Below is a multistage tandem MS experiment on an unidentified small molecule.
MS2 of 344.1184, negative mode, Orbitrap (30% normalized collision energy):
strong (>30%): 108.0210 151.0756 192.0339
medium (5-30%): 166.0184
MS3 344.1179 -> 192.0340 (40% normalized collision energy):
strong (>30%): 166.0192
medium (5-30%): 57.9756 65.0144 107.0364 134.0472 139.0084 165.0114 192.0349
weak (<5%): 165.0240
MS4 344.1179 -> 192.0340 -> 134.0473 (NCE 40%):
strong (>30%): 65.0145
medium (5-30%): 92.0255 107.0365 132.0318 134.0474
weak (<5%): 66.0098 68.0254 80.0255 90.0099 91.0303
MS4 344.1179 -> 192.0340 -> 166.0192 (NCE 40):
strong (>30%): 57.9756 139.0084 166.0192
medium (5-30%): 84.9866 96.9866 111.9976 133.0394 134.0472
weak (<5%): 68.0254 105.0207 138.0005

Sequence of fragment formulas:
C16H18N5O2S- -(C9H12O2)-> C7H6N5S- -(C2H2S)-> C5H4N5-
C16H18N5O2S- -(C9H12O2)-> C7H6N5S- -(C2H2)-> C5H4N5S-
Which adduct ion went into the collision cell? [M-H]-
Anyone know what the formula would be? C16H19N5O2S
What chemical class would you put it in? Imidazopyrimidines / Purines and purine derivatives
Putative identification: 8-{[2-(4-propoxyphenoxy)ethyl]sulfanyl}-9H-purin-6-amine
Structure, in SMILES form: Nc1ncnc2nc(SCCOc3ccc(OCCC)cc3)[nH]c12
